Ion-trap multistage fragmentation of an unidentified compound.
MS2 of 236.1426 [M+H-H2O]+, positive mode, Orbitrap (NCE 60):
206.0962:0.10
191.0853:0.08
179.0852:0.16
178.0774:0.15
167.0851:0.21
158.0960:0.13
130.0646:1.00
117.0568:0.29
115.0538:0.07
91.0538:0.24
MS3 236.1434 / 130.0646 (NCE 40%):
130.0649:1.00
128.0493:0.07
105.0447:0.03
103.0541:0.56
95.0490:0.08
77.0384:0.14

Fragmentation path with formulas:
C17H18N+, minus C8H10 gives C9H8N+
Formula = C17H19NO
Smiles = OC(c1ccccc1)(c1ccccc1)C1CCCN1
